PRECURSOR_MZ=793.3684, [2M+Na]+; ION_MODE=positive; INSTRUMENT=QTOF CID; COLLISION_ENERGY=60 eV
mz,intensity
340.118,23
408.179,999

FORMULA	C22H27NO5
PRECURSOR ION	C44H54N2NaO10+
FRAGMENTS	408.179 C22H27NNaO5+
SMILES	c1(OC)cc(OC)cc(C(=O)NCc2ccc(OC3CCCC3)c(OC)c2)c1
